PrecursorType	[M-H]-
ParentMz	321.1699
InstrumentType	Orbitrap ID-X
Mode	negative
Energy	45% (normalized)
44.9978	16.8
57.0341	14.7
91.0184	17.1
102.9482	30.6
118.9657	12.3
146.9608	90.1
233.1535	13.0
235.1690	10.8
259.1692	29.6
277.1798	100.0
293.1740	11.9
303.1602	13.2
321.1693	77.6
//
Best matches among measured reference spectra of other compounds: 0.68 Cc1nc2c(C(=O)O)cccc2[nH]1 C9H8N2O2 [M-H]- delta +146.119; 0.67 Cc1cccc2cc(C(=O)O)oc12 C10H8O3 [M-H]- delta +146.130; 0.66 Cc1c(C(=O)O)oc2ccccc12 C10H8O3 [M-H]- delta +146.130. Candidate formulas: C16H28F2O2S (-2.0 ppm), C11H23FN6O4 (+2.2 ppm), C18H26O5 (-2.6 ppm); 10 CHNOPSFCl formulas within 5 ppm. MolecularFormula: C18H26O5. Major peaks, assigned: 303.1602 C18H23O4-, 293.1740 C17H25O4-, 277.1798 C17H25O3-, 259.1692 C17H23O2-. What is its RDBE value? 6. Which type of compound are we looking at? Phenylpropanoids and polyketides > Macrolides and analogues. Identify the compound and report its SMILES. c1c(O)cc2c(c1O)C(=O)OC(C)CCCC(O)CCCCC2. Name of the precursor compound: Zeranol.
